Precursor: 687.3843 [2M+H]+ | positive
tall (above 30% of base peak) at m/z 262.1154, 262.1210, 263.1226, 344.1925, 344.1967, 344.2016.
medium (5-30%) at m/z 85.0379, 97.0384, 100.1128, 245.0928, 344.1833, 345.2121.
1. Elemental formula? C19H25N3O3
2. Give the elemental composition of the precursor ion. C38H51N6O6+
3. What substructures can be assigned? amide, benzene ring
4. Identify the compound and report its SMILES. C(=O)(Cc1noc(COc2ccccc2CC)n1)NC1CCCCC1
5. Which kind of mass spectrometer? Bruker timsTOF Pro 2
6. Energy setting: 40 eV
